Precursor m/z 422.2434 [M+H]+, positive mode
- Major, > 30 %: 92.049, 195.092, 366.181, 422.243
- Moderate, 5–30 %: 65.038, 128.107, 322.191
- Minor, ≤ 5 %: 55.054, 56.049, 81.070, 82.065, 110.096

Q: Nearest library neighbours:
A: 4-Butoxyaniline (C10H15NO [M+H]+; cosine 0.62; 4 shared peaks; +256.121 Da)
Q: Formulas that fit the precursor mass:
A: C17H32F5N3O3 (-0.6 ppm), C25H31N3O3 (-1.0 ppm), C18H28FN9O2 (+2.7 ppm); 34 CHNOPSFCl formulas within 5 ppm
Q: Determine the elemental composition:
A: C25H31N3O3
Q: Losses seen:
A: C4H8 (butene) to 366.181
Q: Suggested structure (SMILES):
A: CC(C)(C)OC(=O)N1CCC(C(CO)n2c(-c3ccccc3)nc3ccccc32)CC1
Q: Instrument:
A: Orbitrap ID-X, MSn scans merged into one pseudo-MS2
Q: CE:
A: merged NCE 20/30/40/60
